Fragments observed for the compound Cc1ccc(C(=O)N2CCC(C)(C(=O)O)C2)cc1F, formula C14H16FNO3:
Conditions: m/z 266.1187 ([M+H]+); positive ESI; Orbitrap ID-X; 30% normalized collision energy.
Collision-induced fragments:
strong (>30%): 137.039
medium (5-30%): 84.080 220.113
weak (<5%): 266.118
